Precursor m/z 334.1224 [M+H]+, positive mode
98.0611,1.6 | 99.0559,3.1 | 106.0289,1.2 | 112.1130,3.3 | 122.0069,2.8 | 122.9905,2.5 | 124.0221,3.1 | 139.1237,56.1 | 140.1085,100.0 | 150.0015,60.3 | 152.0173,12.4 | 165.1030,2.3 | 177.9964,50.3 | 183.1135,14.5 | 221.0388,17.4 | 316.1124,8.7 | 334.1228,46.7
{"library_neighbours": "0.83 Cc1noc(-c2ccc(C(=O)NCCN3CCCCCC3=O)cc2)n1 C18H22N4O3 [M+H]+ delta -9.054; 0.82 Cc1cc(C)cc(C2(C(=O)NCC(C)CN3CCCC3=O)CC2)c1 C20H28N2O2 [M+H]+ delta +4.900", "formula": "C16H19N3O3S", "smiles": "O=C(NCCN1CCCCCC1=O)c1cnc(-c2ccco2)s1", "instrument": "Bruker timsTOF Pro 2", "collision_energy": "20/40/60 eV combined", "ccs": "180.5"}
